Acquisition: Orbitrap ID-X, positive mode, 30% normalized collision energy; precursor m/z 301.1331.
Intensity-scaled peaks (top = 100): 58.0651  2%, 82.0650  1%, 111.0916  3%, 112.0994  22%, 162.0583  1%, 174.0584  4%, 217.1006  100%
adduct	[M+H]+
formula	C12H20N4O3S
smiles	Cc1nc(CN2CCCN(S(=O)(=O)C3CC3)CC2)no1
